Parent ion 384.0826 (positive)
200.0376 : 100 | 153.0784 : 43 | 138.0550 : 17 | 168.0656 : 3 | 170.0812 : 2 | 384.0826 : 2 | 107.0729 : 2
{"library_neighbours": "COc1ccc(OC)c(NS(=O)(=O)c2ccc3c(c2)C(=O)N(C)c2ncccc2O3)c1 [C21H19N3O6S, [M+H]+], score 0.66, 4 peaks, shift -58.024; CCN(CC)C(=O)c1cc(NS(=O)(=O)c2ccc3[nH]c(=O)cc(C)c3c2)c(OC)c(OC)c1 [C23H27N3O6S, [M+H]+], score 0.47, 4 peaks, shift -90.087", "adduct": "[M+H]+", "neutral_mass": "383.0751", "formula": "C16H15F2N3O4S", "fragments": "200.0376 C8H10NO3S+; 153.0784 C8H11NO2+; 138.0550 C7H8NO2+", "rdbe": "10", "class": "Sulfinylbenzimidazoles", "smiles": "COc1ccnc(C[S+]([O-])c2nc3ccc(OC(F)F)cc3[nH]2)c1OC", "name": "pantoprazole", "instrument": "Orbitrap ID-X", "collision_energy": "NCE 15%"}
